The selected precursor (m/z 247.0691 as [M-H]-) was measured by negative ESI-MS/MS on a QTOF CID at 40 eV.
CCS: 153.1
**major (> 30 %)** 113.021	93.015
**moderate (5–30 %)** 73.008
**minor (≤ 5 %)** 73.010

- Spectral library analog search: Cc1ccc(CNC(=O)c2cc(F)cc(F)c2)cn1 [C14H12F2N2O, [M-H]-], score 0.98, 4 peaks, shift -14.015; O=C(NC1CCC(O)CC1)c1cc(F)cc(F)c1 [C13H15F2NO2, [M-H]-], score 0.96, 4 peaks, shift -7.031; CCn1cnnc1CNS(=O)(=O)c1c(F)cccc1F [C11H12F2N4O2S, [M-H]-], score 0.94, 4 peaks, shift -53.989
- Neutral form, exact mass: 248.0761
- Formula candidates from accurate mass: C13H10F2N2O (+1.0 ppm), C10H17ClN2OS (+5.5 ppm), C9H17N2O2PS (+6.2 ppm), C6H7F3N8 (+7.3 ppm), C13H13FN2S (-7.9 ppm); 19 CHNOPSFCl formulas within 10 ppm
- Write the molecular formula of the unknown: C13H10F2N2O
- Peak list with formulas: 113.021 C6H3F2-, 93.015 C6H2F-, 73.008 C6H-
- Which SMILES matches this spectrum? c1cc(F)c(C(=O)Nc2ccncc2C)c(F)c1
- Identify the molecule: 2,6-difluoro-N-(3-methylpyridin-4-yl)benzamide
